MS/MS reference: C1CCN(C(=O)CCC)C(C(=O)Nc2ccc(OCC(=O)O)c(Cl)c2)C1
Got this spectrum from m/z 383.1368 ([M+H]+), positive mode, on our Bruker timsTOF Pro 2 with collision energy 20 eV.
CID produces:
# abundant
154.1236 [C9H16NO+],219.0267
# less abundant
183.1195,219.0369
Ion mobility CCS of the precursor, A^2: 192.5
